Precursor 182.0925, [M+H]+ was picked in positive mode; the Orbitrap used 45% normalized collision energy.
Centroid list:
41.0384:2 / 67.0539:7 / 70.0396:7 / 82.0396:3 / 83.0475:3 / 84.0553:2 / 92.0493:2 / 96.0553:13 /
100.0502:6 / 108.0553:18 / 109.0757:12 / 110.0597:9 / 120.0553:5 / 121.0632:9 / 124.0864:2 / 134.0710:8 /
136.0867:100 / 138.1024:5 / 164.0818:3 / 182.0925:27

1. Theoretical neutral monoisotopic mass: 181.0851
2. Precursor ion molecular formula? C8H12N3O2+
3. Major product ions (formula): 136.0867 C7H10N3+, 121.0632 C6H7N3+, 109.0757 C6H9N2+, 108.0553 C5H6N3+, 96.0553 C4H6N3+
4. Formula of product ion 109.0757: C6H9N2+
5. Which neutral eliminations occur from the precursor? CH2O2 (formic acid (or H2O + CO)) to 136.0867; C3H6O2 (C3H6O2 (methyl acetate or propionic acid)) to 108.0553
6. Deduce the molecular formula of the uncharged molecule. C8H11N3O2
7. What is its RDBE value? 5
8. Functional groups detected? carboxylic acid
9. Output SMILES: C1CC(C(=O)O)CCn2cnnc21
